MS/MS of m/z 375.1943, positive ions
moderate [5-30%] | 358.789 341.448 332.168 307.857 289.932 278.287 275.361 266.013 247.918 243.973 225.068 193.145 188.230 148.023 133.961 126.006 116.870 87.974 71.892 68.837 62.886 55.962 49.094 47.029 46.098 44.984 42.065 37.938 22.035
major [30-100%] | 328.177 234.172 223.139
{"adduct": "[M+H]+", "candidate_formulas": "C16H32ClFO6 (-0.3 ppm), C18H23FN6O2 (+1.0 ppm), C10H30N8O3S2 (-3.2 ppm); 75 CHNOPSFCl formulas within 10 ppm", "formula": "C18H23FN6O2", "fragments": "223.139 C11H16FN4+, 47.029 C2H4F+", "smiles": "CN(CC1CC(F)CN1c1ccnc(N(C)C)n1)C(=O)c1ncccc1O", "instrument": "Bruker timsTOF Pro 2", "collision_energy": "40 eV", "ccs": "267.6"}
